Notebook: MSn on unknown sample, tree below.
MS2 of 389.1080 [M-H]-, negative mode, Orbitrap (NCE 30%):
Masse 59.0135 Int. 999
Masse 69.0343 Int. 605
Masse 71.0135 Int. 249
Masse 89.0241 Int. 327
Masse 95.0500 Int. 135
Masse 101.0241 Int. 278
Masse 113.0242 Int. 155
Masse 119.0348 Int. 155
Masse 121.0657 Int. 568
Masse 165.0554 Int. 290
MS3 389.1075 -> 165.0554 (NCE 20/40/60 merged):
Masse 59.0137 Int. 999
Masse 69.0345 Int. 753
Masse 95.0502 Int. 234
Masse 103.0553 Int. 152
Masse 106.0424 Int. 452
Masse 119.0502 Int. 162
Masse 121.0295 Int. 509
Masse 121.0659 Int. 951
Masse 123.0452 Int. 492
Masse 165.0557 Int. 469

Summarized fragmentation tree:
C16H21O11- -(C7H12O8)-> C9H9O3-
- Molecular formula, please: C16H22O11
- Ontology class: Lipids and lipid-like molecules > Prenol lipids > Terpene glycosides
- Compound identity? Secologanoside
- Canonical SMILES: C=CC1C(OC2OC(CO)C(O)C(O)C2O)OC=C(C(=O)O)C1CC(=O)O
